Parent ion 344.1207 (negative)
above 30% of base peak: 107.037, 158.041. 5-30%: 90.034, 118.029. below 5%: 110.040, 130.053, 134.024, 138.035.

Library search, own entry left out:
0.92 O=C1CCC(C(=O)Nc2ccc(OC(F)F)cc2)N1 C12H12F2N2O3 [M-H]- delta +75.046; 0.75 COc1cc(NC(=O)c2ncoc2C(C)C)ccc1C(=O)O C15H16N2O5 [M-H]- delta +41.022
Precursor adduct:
[M-H]-
Possible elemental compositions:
C21H16FN3O (+0.7 ppm), C18H17F2N3O2 (-2.6 ppm), C10H25Cl2N7S (+3.1 ppm); 34 CHNOPSFCl formulas within 5 ppm
State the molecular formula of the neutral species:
C18H17F2N3O2
Fragment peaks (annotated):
134.024 C7H4NO2-; 118.029 C7H4NO-; 107.037 C6H5NO-; 90.034 C6H4N-
SMILES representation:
N(C(=O)Nc1cn(CC)c2ccccc12)c1ccc(OC(F)F)cc1
MS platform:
Orbitrap ID-X
Energy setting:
NCE 60%
